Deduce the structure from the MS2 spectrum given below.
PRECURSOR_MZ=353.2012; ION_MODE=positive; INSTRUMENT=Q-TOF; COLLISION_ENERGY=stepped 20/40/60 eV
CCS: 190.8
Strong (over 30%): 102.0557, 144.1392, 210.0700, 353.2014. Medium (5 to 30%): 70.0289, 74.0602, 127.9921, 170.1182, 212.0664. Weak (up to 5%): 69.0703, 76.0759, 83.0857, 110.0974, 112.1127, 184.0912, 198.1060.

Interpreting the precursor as [M+H]+ gives M = 353.2012 - 1.0073, i.e. 352.1939 Da.
My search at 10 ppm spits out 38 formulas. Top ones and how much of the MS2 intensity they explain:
C17H28N4O2S +1.8 ppm, 98%
C16H30ClFN2O3 +2.9 ppm, 98%
C15H33N2O3PS -2.9 ppm, 98%
C15H30FN2O4P +3.4 ppm, 98%
C16H33ClN2O2S -3.4 ppm, 97%
Parsimony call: C17H28N4O2S (+1.8 ppm, RDBE 6) beats C16H30ClFN2O3, which covers the fragments equally but needs more heteroatom kinds.
Annotated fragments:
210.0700 C9H12N3OS+, loss of C8H17NO
170.1182 C9H16NO2+, loss of C8H13N3S
144.1392 C8H18NO+, loss of C9H11N3OS
127.9921 C3H2N3OS+, loss of C14H27NO
102.0557 C4H8NO2+, loss of C13H21N3S
74.0602 C3H8NO+, loss of C14H21N3OS
70.0289 C3H4NO+, loss of C14H25N3OS
Structural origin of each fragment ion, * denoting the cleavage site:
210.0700 *C(=O)Nc1nnc(C2CCCCC2)s1
170.1182 *C(=O)N(CCOC)C1CCCC1
144.1392 *N(CCOC)C1CCCC1
127.9921 *C(=O)Nc1nnc(*)s1
The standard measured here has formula C17H28N4O2S and structure COCCN(C(=O)Nc1nnc(C2CCCCC2)s1)C1CCCC1.
